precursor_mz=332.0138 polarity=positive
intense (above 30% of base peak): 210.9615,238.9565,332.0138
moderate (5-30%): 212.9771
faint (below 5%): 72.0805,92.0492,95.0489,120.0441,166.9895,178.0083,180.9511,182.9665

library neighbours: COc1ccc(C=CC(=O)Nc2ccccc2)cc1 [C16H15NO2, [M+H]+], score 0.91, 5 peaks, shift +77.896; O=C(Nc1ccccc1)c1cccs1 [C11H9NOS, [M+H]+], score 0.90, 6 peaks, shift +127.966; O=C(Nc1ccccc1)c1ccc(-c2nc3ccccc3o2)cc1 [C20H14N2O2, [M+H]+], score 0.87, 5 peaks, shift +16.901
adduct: [M+H]+
neutral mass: 331.0070
formula: C16H10ClNO3S
fragments: 238.9565 C10H4ClO3S+; 212.9771 C9H6ClO2S+; 210.9615 C9H4ClO2S+; 120.0441 C7H6NO+; 92.0492 C6H6N+
smiles: O=C(Nc1ccccc1)c1sc2cc3c(cc2c1Cl)OCO3
instrument: Orbitrap ID-X
collision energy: NCE 20/45/60 merged
